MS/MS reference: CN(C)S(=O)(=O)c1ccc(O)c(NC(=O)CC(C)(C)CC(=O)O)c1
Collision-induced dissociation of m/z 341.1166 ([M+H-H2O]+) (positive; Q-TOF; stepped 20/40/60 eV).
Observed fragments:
80.0499 14% C5H6N+, 83.0496 41% C5H7O+, 108.0445 15% C6H6NO+, 151.0871 28%, 173.0839 53% C11H11NO+, 204.1027 17% C12H14NO2+, 232.0973 31% C13H14NO3+, 248.0918 14% C13H14NO4+, 254.1292 18%, 296.0589 100% C13H14NO5S+, 313.1223 14% C14H21N2O4S+, 341.1163 53% C15H21N2O5S+
Ion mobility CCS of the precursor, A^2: 181.9
